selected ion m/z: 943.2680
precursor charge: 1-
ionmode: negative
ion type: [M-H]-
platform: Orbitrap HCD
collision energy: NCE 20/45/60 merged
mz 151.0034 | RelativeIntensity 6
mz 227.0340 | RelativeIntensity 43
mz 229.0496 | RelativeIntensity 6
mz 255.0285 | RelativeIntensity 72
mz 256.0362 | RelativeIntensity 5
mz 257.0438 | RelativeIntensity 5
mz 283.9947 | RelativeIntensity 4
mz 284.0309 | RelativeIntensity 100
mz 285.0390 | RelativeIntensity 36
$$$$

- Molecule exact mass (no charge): 944.2798
- What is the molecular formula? C41H52O25
- How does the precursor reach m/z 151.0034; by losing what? C34H48O21
- Structure, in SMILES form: CC(=O)OC1C(C)OC(OC2C(Oc3c(-c4ccc(O)cc4)oc4cc(OC5OC(CO)C(O)C(O)C5O)cc(O)c4c3=O)OC(COC3OC(C)C(O)C(O)C3O)C(O)C2O)C(O)C1O
